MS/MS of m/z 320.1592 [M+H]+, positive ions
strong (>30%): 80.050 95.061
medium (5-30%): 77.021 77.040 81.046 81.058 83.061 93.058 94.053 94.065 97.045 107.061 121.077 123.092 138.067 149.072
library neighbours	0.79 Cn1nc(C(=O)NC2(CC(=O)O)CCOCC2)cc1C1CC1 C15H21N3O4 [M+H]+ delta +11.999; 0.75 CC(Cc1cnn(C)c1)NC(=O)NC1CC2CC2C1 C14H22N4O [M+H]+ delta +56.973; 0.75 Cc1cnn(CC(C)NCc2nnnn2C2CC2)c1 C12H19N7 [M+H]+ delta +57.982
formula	C14H20F3N3O2
precursor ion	C14H21F3N3O2+
groups	amide, alcohol, pyrazole, trifluoromethyl
smiles	CC(C)C(NC(=O)c1cc(C2CC2)n(C)n1)C(O)C(F)(F)F
instrument	Bruker timsTOF Pro 2
collision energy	60 eV
